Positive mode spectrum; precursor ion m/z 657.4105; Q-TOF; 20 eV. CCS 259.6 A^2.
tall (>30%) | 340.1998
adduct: [2M+Na]+
formula: C18H27N3O2
fragments: 340.1998 C18H27N3NaO2+
